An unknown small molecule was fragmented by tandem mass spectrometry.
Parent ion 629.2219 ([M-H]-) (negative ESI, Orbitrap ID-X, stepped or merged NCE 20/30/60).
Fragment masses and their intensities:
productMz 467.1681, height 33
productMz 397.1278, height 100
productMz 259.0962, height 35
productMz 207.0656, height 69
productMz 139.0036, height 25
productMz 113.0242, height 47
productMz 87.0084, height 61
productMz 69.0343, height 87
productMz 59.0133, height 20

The [M-H]- assignment implies a neutral mass of 629.2219 + 1.0073 = 630.2292 Da.
We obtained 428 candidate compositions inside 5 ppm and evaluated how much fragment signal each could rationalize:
C26H34ClF3N8O5 -0.2 ppm, 100%
C21H40ClN8O10P -0.3 ppm, 100%
C34H32F2N4O6 +0.3 ppm, 100%
C29H38N6O6S2 -0.4 ppm, 100%
C32H38O13 -3.3 ppm, 100%
Rather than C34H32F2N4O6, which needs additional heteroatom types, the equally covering C32H38O13 is selected (-3.3 ppm, RDBE 14).
Given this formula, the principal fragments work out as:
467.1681 C26H27O8-, loss of an anhydrohexose (C6H10O5)
397.1278 C22H21O7-, loss of C10H16O6
259.0962 C15H15O4-, loss of C17H22O9
207.0656 C11H11O4-, loss of C21H26O9
139.0036 C6H3O4-, loss of C26H34O9
113.0242 C5H5O3-, loss of C27H32O10; hexuronic-acid or hexose ring fragment
87.0084 C3H3O3-, loss of C29H34O10
69.0343 C4H5O-, loss of C28H32O12
59.0133 C2H3O2-, loss of C30H34O11; acetate or sugar cross-ring ion
Suggested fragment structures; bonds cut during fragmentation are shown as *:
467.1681 *OC1OC=C(C(=O)OCCc2ccc(O)cc2)C(CC(=O)OCCc2ccc(O)cc2)C1=CC
397.1278 *OC=C(C(=O)OCCc1ccc(O)cc1)C(*)CC(=O)OCCc1ccc(O)cc1
207.0656 *OC=C(*)C(=O)OCCc1ccc(O)cc1
ID: CC=C1C(OC2OC(CO)C(O)C(O)C2O)OC=C(C(=O)OCCc2ccc(O)cc2)C1CC(=O)OCCc1ccc(O)cc1  FORMULA: C32H38O13
Natural-product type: Terpenoids; Monoterpenoids; Secoiridoid monoterpenoids
